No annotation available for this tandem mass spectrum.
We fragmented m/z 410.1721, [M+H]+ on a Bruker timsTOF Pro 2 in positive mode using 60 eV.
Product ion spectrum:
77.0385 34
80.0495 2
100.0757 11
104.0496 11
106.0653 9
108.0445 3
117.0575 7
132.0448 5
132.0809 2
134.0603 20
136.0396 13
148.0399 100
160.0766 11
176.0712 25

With [M+H]+ as the ion type, we get M = 410.1721 - 1.0073 = 409.1648.
How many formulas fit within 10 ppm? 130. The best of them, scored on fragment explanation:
C19H24FN3O6 -0.2 ppm, 100%
C15H23N9O3S +0.9 ppm, 100%
C20H28NO6P -1.5 ppm, 100%
C21H28ClNO5 -1.9 ppm, 100%
C22H23N3O5 +2.6 ppm, 100%
Rather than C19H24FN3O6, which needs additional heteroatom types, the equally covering C22H23N3O5 is selected (+2.6 ppm, RDBE 13).
Here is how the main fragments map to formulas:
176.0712 C10H10NO2+, loss of C12H14N2O3
148.0399 C8H6NO2+, loss of C14H18N2O3
136.0396 C7H6NO2+, loss of C15H18N2O3
134.0603 C8H8NO+, loss of C14H16N2O4
77.0385 C6H5+, loss of C16H19N3O5; phenyl
Product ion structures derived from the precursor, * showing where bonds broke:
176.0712 *CCCn1c(=O)oc2ccccc21
148.0399 *Cn1c(=O)oc2ccccc21
136.0396 *n1c(=O)oc2ccccc21
134.0603 *C1CN(*)c2ccccc2O1
Conclusion: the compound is c12ccccc1n(CCCC(=O)N1CC(C(=O)N(C)C)Oc3ccccc31)c(=O)o2, formula C22H23N3O5.
